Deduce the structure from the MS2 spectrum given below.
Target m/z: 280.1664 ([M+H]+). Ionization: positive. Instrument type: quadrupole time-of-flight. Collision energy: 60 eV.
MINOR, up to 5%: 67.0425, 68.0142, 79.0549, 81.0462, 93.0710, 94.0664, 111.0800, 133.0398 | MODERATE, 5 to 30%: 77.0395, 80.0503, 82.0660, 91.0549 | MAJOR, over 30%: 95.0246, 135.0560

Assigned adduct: [M+H]+. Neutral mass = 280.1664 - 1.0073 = 279.1591 Da.
12 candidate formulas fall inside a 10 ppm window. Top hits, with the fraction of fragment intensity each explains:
C11H22FN3O4 -1.1 ppm, 100%
C12H26NO4P -2.9 ppm, 87%
C14H21N3O3 +3.0 ppm, 100%
C13H26ClNO3 -3.6 ppm, 78%
Tied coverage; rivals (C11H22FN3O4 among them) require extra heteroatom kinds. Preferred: C14H21N3O3, +3.0 ppm, RDBE 6.
Top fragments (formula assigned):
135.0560 C7H7N2O+, loss of C7H15NO2
95.0246 C4H3N2O+, loss of C10H19NO2
94.0664 C6H8N+, loss of C8H14N2O3
91.0549 C7H7+, loss of C7H15N3O3
82.0660 C5H8N+, loss of C9H14N2O3
80.0503 C5H6N+, loss of C9H16N2O3
77.0395 C6H5+, loss of C8H17N3O3
67.0425 C4H5N+, loss of C10H17N2O3
Parts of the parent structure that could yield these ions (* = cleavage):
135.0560 *C(=O)c1cnn(C2CC2)c1
95.0246 *C(=O)c1cnn(*)c1
Identity: 1-cyclopropyl-N-[2-(3-hydroxyoxan-3-yl)ethyl]-1H-pyrazole-4-carboxamide, C14H21N3O3, structure O=C(NCCC1(O)CCCOC1)c1cnn(C2CC2)c1.
